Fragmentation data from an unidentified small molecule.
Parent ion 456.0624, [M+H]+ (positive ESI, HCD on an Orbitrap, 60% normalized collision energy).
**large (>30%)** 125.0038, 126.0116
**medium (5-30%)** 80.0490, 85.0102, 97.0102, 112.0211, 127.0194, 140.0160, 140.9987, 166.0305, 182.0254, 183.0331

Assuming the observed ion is [M+H]+, M is 456.0624 - 1.0073 = 455.0551 Da.
Of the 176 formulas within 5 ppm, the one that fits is C16H17N5O7S2 (-4.0 ppm, RDBE 11).
Major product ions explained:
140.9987 C4H3N3OS+, loss of C12H15N2O6S
127.0194 C4H5N3S+, loss of C12H13N2O7S
126.0116 C4H4N3S+, loss of C12H14N2O7S
125.0038 C4H3N3S+, loss of C12H15N2O7S
112.0211 C5H6NS+, loss of C11H12N4O7S
Matched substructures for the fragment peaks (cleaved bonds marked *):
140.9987 *ON=C(*)c1csc(N)n1
127.0194 *N=C(*)c1csc(N)n1
126.0116 *N=C(*)c1csc(N)n1
125.0038 *N=C(*)c1csc(N)n1
Solution: cefotaxime (C16H17N5O7S2), SMILES CON=C(C(=O)NC1C(=O)N2C(C(=O)O)=C(COC(C)=O)CSC12)c1csc(N)n1.
Which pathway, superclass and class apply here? Amino acids and Peptides; β-lactams
Taxa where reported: Melodinus khasianus, Melodinus cochinchinensis
